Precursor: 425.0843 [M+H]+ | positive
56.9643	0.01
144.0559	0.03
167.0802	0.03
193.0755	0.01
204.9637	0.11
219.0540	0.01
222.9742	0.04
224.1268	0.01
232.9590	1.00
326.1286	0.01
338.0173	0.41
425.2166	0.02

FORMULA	C22H21BrN2O2
PRECURSOR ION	C22H22BrN2O2+
FRAGMENTS	338.0173 C18H13BrNO+, 232.9590 C11H6BrO+, 204.9637 C10H6Br+
NEUTRAL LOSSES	C4H9NO (morpholine) to 338.0173
SMILES	O=C(Nc1ccc(CN2CCOCC2)cc1)c1cccc2c(Br)cccc12
NAME	5-bromo-N-[4-(morpholin-4-ylmethyl)phenyl]naphthalene-1-carboxamide
INSTRUMENT	Orbitrap ID-X
COLLISION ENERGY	stepped or merged NCE 20/60
